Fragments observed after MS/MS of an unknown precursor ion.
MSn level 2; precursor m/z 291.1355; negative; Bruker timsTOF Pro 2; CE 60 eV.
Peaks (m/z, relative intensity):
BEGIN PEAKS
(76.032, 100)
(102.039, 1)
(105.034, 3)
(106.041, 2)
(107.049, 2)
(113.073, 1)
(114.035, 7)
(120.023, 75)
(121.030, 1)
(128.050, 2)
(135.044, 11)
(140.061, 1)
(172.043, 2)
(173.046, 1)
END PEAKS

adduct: [M-H]-
formula: C15H20N2O4
groups: ester, amide, methoxy, benzene ring
smiles: CCCNC(=O)C(C)NC(=O)c1ccc(C(=O)OC)cc1
